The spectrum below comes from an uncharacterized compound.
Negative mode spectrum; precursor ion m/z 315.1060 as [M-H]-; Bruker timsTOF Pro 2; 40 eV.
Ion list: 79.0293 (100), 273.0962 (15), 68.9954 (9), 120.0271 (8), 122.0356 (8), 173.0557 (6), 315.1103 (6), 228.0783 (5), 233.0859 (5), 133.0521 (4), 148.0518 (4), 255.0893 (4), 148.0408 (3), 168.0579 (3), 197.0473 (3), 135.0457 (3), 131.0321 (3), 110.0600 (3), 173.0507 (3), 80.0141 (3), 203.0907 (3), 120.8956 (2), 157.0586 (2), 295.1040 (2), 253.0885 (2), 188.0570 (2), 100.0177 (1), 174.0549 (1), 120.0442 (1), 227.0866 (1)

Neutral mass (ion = [M-H]-): 315.1060 + 1.0073 = 316.1133 Da.
Entry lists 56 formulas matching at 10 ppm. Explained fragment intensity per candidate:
C16H14F2N4O -0.9 ppm, 88%
C13H15F3N4O2 -4.5 ppm, 93%
C11H17FN6O2S +4.8 ppm, 92%
C14H19F2N2O2P -6.2 ppm, 95%
Tied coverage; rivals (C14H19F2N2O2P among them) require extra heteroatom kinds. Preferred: C13H15F3N4O2, -4.5 ppm, RDBE 7.
Sub-formulas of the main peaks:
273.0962 C11H12F3N4O-, loss of ketene (C2H2O)
228.0783 C12H10N3O2-, loss of CH4F3N
133.0521 C6H5N4-, loss of C7H9F3O2
122.0356 C5H4N3O-, loss of C8H10F3NO
120.0271 C4H4F2NO-, loss of C9H10FN3O
79.0293 C4H3N2-, loss of C9H11F3N2O2
68.9954 CF3-, loss of C12H14N4O2
Substructures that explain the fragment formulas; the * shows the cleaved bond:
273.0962 *N1CC(NC(=O)c2cncnc2)CCC1C(F)(F)F
122.0356 *NC(=O)c1cncnc1
79.0293 *c1cncnc1
68.9954 *C(F)(F)F
The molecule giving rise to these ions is CC(=O)N1CC(NC(=O)c2cncnc2)CCC1C(F)(F)F (C13H15F3N4O2).
